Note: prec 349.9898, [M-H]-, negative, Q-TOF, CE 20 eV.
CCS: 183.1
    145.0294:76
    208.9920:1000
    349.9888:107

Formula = C15H10ClNO5S
Smiles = O=c1ccc2cc(S(=O)(=O)Nc3cc(Cl)ccc3O)ccc2o1
Name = N-(5-chloro-2-hydroxyphenyl)-2-oxo-2H-chromene-6-sulfonamide
